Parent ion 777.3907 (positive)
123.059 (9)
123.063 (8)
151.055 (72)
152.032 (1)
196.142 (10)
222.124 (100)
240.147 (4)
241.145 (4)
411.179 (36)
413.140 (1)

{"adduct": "[2M+H]+", "neutral_mass": "388.1911", "formula": "C20H25FN4O3", "rdbe": "10", "smiles": "Fc1ccc2c(c1)C(NC(=O)N1CCC(c3noc(C(C)C)n3)CC1)CCO2", "name": "N-(6-fluoro-3,4-dihydro-2H-1-benzopyran-4-yl)-4-[5-(propan-2-yl)-1,2,4-oxadiazol-3-yl]piperidine-1-carboxamide", "instrument": "Bruker timsTOF Pro 2", "collision_energy": "60 eV", "ccs": "269.9"}
